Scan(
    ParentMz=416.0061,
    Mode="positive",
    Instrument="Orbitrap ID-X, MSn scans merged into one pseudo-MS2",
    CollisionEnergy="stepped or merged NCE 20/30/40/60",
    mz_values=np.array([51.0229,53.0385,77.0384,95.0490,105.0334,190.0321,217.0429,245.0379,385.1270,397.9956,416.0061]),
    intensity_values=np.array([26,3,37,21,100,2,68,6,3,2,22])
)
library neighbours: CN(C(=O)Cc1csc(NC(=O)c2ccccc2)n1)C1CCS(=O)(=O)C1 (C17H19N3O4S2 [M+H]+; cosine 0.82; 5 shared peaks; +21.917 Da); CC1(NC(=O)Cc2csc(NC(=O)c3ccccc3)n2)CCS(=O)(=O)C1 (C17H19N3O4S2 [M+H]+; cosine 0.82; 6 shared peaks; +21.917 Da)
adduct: [M+H]+
formula: C18H14BrN3O2S
diagnostic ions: 105.0334 = benzoyl; 77.0384 = phenyl
smiles: O=C(Cc1csc(NC(=O)c2ccccc2)n1)Nc1cccc(Br)c1
